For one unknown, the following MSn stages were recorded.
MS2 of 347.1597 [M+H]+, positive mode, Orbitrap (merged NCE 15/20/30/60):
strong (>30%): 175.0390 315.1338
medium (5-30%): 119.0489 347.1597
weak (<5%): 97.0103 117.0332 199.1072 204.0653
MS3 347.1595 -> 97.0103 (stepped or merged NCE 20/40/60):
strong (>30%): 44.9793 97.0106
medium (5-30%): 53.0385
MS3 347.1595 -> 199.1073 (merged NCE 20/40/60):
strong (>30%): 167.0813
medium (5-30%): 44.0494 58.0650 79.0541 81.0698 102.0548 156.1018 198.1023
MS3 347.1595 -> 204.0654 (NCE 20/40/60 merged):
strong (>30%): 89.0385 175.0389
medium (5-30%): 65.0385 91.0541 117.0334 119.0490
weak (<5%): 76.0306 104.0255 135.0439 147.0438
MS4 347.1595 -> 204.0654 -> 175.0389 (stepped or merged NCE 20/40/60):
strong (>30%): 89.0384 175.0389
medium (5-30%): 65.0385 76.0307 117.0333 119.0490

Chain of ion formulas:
C18H23N2O5+ -(C9H8O2)-> C9H15N2O3+
C18H23N2O5+ -(C7H13NO2)-> C11H10NO3+ -(CH3N)-> C10H7O3+
formula: C18H22N2O5
smiles: COC(=O)N1CCC(CNC(=O)c2cc3cccc(OC)c3o2)CC1
